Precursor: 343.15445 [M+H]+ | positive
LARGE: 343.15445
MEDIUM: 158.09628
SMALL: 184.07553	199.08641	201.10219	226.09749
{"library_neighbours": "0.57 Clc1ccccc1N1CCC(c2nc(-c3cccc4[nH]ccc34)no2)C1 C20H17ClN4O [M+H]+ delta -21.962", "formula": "C21H18N4O", "fragments": "158.09628 C11H12N+", "name": "N'-(1H-indol-3-ylmethylene)-2,6-dimethyl-3-quinolinecarbohydrazide", "smiles": "Cc1ccc2nc(C)c(C(=O)NN=Cc3c[nH]c4ccccc34)cc2c1", "instrument": "Orbitrap ID-X", "collision_energy": "20% (normalized)"}
